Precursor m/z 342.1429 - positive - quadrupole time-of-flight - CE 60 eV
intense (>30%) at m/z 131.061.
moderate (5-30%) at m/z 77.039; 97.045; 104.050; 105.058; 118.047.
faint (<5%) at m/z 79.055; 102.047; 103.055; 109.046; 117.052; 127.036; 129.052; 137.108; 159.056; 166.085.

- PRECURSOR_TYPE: [M+H]+
- From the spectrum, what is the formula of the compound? C16H18F3N3O2
- SMILES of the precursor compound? O=C(Cc1ccc2[nH]ncc2c1)N1CCC(CO)(C(F)(F)F)CC1
